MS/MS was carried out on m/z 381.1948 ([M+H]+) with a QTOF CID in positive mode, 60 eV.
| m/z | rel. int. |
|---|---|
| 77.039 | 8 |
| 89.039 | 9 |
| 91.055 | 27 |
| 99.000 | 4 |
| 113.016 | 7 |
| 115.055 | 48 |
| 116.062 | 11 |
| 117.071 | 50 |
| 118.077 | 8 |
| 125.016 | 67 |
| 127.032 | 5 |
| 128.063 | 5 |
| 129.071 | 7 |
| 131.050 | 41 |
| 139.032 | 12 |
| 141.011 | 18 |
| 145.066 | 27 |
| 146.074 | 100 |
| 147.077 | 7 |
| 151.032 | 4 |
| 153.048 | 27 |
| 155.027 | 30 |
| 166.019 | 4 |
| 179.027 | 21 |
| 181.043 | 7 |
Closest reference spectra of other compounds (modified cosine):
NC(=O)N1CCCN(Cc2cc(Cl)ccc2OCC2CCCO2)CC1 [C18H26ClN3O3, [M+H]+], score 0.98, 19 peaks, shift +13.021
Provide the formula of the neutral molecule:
C20H29ClN2O3
Key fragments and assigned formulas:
155.027 C8H8ClO+; 153.048 C9H10Cl+; 145.066 C10H9O+; 131.050 C9H7O+; 125.016 C7H6Cl+
Notes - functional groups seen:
amide; secondary amine; benzene ring; aryl chloride
Elucidated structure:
C1(NC(=O)CNCc2cc(Cl)ccc2OCC2CCCO2)CCCCC1
